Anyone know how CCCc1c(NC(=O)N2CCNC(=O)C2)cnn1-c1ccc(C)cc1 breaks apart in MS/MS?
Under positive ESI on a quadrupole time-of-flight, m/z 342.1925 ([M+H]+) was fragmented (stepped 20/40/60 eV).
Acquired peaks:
m/z, Abund, assignment
91.0548, 3.2, C7H7+
99.0560, 5.1, C4H7N2O+
130.0630, 4.1, C4H8N3O2+
145.0776, 3.8, 
157.0773, 6.8, C10H9N2+
158.0726, 7.5, 
169.0767, 3.5, C11H9N2+
170.0744, 3.6, 
171.0874, 4.2, 
172.0887, 4.5, C10H10N3+
173.0718, 3.6, 
183.0914, 2.8, C12H11N2+
184.0937, 8.6, 
185.1006, 4.4, 
199.0758, 3.3, 
199.1230, 7.8, C13H15N2+
200.0827, 12.4, C11H10N3O+
213.0906, 16.2, 
242.1298, 100.0, C14H16N3O+
342.1934, 60.0, C18H24N5O2+
